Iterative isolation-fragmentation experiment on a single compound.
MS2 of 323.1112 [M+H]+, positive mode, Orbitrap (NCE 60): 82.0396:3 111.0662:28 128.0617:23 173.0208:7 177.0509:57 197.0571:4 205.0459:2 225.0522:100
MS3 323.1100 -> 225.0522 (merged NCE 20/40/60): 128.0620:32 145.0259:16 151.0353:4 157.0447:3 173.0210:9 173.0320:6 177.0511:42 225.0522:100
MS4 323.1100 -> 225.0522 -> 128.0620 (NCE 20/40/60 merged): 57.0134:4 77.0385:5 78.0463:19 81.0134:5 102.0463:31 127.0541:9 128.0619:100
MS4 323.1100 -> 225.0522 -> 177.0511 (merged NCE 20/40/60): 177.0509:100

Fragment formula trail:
C15H14F3N4O+ -(C3H6N4)-> C12H8F3O+ -(C2F3O)-> C10H8+
C15H14F3N4O+ -(C3H6N4)-> C12H8F3O+ -(CHFO)-> C11H7F2+
Based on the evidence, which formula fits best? C15H13F3N4O. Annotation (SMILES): Cc1nc(NCc2ccc(-c3cccc(C(F)(F)F)c3)o2)n[nH]1.
